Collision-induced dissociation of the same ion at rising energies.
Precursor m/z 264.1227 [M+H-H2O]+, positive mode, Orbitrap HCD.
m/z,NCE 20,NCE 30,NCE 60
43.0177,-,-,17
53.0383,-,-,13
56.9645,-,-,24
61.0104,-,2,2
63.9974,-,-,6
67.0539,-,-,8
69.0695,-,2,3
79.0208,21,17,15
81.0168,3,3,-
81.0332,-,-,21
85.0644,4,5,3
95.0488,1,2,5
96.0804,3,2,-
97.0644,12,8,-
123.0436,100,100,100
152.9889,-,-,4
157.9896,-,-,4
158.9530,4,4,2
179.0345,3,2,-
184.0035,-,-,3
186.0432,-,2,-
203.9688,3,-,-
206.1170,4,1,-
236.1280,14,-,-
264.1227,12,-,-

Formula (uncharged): C14H19NO5. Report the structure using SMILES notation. Cc1cc(C(=O)NCC2(C(=O)O)CCOCC2)c(C)o1.
